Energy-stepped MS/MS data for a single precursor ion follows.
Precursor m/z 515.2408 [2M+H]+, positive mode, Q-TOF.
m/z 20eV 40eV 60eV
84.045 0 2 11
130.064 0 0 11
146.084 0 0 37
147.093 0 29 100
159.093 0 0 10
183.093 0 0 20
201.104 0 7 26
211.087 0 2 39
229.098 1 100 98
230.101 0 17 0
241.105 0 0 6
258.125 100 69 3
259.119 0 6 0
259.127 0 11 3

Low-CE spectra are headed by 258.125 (C14H16N3O2+); high-CE spectra are headed by 147.093 (C9H11N2+).
Question: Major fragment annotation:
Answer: 258.125 C14H16N3O2+; 229.098 C13H13N2O2+; 211.087 C13H11N2O+; 201.104 C12H13N2O+; 183.093 C12H11N2+; 159.093 C10H11N2+; 147.093 C9H11N2+; 146.084 C9H10N2+
Question: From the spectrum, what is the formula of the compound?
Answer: C14H15N3O2
Question: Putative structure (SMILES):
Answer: Cc1cc2cc(NC(=O)C3CNC(=O)C3)ccc2[nH]1
Question: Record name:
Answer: N-(2-methyl-1H-indol-5-yl)-5-oxopyrrolidine-3-carboxamide
